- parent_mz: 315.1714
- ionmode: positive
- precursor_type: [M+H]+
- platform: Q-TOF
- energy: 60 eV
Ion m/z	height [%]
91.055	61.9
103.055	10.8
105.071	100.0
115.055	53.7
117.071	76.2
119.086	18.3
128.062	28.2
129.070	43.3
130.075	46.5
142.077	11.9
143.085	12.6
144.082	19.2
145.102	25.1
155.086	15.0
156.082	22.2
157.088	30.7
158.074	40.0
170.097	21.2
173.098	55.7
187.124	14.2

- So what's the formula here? C18H22N2O3
- Proposed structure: Cc1ccc(C2(c3noc(C4CCCO4)n3)CCOCC2)cc1
